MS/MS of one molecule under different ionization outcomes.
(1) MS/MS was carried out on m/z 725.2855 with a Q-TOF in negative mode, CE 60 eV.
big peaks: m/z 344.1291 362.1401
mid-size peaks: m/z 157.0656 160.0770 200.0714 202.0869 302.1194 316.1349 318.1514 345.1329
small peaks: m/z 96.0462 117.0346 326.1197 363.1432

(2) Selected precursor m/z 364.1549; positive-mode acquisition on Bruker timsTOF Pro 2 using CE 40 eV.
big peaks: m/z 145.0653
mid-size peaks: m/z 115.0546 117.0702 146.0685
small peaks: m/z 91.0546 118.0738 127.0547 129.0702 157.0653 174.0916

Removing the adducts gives 363.1464 from 725.2855 as [2M-H]-; 363.1476 from 364.1549 as [M+H]+.
Identify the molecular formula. C22H21NO4. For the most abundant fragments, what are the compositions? from the [M+H]+ precursor, 145.0653 C10H9O+, 129.0702 C10H9+, 117.0702 C9H9+, 115.0546 C9H7+. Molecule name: 2-({[1-(1-benzofuran-2-yl)ethyl]carbamoyl}methyl)-2,3-dihydro-1H-indene-2-carboxylic acid. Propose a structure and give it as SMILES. CC(NC(=O)CC1(C(=O)O)Cc2ccccc2C1)c1cc2ccccc2o1.
